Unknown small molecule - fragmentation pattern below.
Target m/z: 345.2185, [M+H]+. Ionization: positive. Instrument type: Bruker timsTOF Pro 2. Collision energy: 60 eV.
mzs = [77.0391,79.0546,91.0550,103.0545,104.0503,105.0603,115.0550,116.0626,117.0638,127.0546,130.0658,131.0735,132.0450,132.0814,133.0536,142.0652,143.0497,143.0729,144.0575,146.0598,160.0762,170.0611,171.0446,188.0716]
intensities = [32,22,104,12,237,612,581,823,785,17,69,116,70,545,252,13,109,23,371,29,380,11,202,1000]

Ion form [M+H]+; neutral M computed as 345.2185 - 1.0073 = 344.2112.
A 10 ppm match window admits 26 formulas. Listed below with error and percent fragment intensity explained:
C13H28N8OS +1.6 ppm, 57%
C20H28N2O3 +3.6 ppm, 73%
C18H25FN6 -3.6 ppm, 41%
C14H29N6O2P +6.6 ppm, 40%
C13H25FN8O2 +8.1 ppm, 52%
best_formula=C20H28N2O3 ppm_error=+3.6 rdbe=8
Assign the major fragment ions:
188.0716 C11H10NO2+, loss of C9H19NO
160.0762 C10H10NO+, loss of C10H19NO2
144.0575 C10H8O+, loss of C10H21N2O2
133.0536 C8H7NO+, loss of C12H22NO2
132.0814 C9H10N+, loss of C11H19NO3
116.0626 C9H8+, loss of C11H21N2O3
115.0550 C9H7+, loss of C11H22N2O3
Fragment-to-structure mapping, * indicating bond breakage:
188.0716 *C(=O)c1ccc2c(c1)CCCC(=O)N2
160.0762 *c1ccc2c(c1)CCCC(=O)N2
Output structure CC(C)(C)C1CCN(C(=O)c2ccc3c(c2)CCCC(=O)N3)CCO1, formula C20H28N2O3.
